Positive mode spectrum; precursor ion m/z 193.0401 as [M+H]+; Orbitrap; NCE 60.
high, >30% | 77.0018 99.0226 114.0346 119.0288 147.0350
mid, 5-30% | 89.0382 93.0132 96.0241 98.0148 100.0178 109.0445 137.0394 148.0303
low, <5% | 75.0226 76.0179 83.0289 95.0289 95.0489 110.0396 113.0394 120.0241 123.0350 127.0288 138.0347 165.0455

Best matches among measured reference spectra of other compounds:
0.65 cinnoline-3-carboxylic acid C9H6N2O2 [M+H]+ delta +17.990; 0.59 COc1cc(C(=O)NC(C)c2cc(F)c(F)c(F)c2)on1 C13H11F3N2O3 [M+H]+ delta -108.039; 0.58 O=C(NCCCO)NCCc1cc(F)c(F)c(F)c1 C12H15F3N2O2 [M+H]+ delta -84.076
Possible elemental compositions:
C4H6ClFN6 (+0.9 ppm), C12H4N2O (+2.4 ppm), C9H5FN2O2 (-3.6 ppm)
Which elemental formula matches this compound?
C9H5FN2O2
Top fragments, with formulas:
147.0350 C8H4FN2+, 109.0445 C7H6F+
Which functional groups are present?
carboxylic acid, benzene ring, aryl fluoride
Which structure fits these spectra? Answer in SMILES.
O=C(O)c1cc2ccc(F)cc2nn1
Best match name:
7-fluorocinnoline-3-carboxylic acid
